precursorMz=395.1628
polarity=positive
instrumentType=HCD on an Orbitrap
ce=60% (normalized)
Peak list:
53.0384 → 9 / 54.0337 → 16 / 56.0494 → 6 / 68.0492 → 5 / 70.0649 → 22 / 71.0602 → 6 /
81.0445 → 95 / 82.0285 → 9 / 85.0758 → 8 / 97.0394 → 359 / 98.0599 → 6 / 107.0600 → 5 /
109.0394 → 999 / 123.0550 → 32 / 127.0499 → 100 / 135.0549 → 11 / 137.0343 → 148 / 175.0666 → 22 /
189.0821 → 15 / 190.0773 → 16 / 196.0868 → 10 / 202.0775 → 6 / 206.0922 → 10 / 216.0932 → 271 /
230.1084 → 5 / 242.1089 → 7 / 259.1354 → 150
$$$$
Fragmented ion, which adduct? [M+H]+. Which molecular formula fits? C20H19FN6O2. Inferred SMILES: O=C(Cn1ncccc1=O)N1CCN(c2ncnc(-c3ccccc3)c2F)CC1.
